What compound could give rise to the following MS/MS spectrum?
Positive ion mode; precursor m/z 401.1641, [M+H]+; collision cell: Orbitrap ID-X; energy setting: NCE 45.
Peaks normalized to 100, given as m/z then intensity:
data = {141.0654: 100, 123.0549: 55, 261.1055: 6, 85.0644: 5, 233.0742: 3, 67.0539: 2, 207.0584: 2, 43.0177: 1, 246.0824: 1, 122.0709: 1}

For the [M+H]+ case the neutral comes to 401.1641 - 1.0073 = 400.1568 Da.
Of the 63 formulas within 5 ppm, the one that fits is C20H24N4O3S (-0.2 ppm, RDBE 11).
Assigned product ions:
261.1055 C14H17N2OS+, loss of C6H8N2O2
123.0549 C6H7N2O+, loss of C14H18N2O2S
85.0644 C5H9O+, loss of C15H16N4O2S
Structure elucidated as Cc1cc(C(=O)N(CC2CCCO2)c2nc3c(OC)ccc(C)c3s2)nn1C; its formula is C20H24N4O3S.
